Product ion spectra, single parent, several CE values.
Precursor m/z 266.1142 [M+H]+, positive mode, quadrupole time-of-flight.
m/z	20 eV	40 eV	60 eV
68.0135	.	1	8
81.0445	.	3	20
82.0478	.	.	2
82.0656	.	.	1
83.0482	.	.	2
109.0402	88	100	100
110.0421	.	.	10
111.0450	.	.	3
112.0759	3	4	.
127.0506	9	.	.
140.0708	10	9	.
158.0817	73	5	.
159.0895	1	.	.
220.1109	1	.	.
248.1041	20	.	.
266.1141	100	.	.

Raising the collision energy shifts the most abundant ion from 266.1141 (C12H16N3O4+) to 109.0402 (C5H5N2O+).
FRAGMENTS: 248.1041 C12H14N3O3+, 158.0817 C7H12NO3+, 140.0708 C7H10NO2+, 109.0402 C5H5N2O+, 81.0445 C4H5N2+
FORMULA: C12H15N3O4
SMILES: [nH]1cnc(C(=O)N2CC3COCC3(C(=O)O)C2)c1C
